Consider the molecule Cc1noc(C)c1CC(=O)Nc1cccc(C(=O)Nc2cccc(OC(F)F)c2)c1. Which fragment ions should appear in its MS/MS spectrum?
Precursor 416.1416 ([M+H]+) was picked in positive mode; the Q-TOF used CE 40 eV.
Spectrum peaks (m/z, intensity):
30-100% at m/z 257.093.
5-30% at m/z 110.060, 146.024, 146.061, 159.092.
0-5% at m/z 120.045, 160.076, 229.098.
Ion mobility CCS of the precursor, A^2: 195.2
